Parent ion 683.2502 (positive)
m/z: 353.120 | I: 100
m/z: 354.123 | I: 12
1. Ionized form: [2M+Na]+
2. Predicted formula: C14H17F3N4O2
3. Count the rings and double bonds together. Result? 7
4. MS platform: Bruker timsTOF Pro 2
5. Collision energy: 20 eV
6. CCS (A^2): 234.6
